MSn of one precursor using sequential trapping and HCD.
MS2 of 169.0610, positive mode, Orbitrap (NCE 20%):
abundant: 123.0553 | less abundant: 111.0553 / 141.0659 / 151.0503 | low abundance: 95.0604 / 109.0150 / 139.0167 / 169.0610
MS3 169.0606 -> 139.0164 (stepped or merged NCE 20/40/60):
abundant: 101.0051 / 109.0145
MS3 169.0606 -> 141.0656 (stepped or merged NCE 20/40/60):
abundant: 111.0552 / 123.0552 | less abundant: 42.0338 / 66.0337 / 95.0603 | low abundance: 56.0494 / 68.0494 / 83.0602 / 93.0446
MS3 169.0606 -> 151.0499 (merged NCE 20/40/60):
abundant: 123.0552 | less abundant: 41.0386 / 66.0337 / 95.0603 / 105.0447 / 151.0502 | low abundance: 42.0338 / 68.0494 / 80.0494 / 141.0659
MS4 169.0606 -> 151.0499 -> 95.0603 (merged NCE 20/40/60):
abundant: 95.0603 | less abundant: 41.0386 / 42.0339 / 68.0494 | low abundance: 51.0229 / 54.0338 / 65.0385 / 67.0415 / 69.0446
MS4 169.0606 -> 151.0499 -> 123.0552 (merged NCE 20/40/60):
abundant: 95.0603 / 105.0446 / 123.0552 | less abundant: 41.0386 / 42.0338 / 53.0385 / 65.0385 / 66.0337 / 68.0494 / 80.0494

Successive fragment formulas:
C7H9N2O3+ -(CO)-> C6H9N2O2+
C7H9N2O3+ -(H2O)-> C7H7N2O2+ -(C2O2)-> C5H7N2+
C7H9N2O3+ -(H2O)-> C7H7N2O2+ -(CO)-> C6H7N2O+
Question: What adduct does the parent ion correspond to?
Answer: [M+H]+
Question: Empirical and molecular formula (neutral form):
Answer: C7H8N2O3
Question: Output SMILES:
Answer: Cc1ccc(=O)n(CC(=O)O)n1
